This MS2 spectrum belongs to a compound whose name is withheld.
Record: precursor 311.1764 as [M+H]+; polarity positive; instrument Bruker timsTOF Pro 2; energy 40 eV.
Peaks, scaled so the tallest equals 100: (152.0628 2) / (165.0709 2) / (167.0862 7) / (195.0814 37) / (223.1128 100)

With [M+H]+ as the ion type, we get M = 311.1764 - 1.0073 = 310.1691.
At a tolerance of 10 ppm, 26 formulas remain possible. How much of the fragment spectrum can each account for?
C10H24FN6O2P +2.9 ppm, 99%
C19H22N2O2 +3.2 ppm, 100%
C9H20F2N8O2 +4.5 ppm, 99%
C11H26N4O4S +5.3 ppm, 100%
C12H19FN8O +8.2 ppm, 100%
Coverage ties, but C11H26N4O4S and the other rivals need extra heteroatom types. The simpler C19H22N2O2 is right (+3.2 ppm; RDBE 10).
Fragment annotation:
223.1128 C16H15O+, loss of C3H8N2O
195.0814 C14H11O+, loss of C5H12N2O
167.0862 C13H11+, loss of C6H12N2O2
Likely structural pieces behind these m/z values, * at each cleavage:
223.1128 *Cc1ccc(-c2ccc3c(c2)CCCO3)cc1
It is N-{[4-(3,4-dihydro-2H-1-benzopyran-6-yl)phenyl]methyl}-2-(methylamino)acetamide, C19H22N2O2; SMILES string CNCC(=O)NCc1ccc(-c2ccc3c(c2)CCCO3)cc1.
